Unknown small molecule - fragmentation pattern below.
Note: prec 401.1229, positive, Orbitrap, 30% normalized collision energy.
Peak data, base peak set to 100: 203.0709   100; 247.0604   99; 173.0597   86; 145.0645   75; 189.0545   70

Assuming [M+H]+, subtracting the adduct gives 401.1229 - 1.0073 = 400.1156 Da for the neutral.
Formula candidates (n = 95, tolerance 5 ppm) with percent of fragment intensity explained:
C15H13FN10O3 0.0 ppm, 100%
C19H22F2O5S +0.1 ppm, 100%
C21H20O8 -0.5 ppm, 100%
C17H16F4N4O3 -0.6 ppm, 100%
C16H17N8O3P -1.2 ppm, 100%
Coverage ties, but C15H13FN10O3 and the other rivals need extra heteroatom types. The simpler C21H20O8 is right (-0.5 ppm; RDBE 12).
Can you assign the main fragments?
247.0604 C13H11O5+, loss of C8H10O3
203.0709 C12H11O3+, loss of C9H10O5
189.0545 C11H9O3+, loss of C10H12O5
173.0597 C11H9O2+, loss of C10H12O6
145.0645 C10H9O+, loss of C11H12O7
Substructures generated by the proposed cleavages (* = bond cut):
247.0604 *C1c2cc3c(c(O)c2CC2COC(=O)C21)OCO3
Which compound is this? 4-hydroxy-9-(4-hydroxy-3,5-dimethoxy-phenyl)-5a,6,8a,9-tetrahydro-5H-isobenzofuro[6,5-f][1,3]benzodioxol-8-one, C21H20O8, SMILES COc1cc(C2c3cc4c(c(O)c3CC3COC(=O)C32)OCO4)cc(OC)c1O.
What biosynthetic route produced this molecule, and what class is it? Shikimates and Phenylpropanoids / Lignans
Taxonomic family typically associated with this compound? Berberidaceae
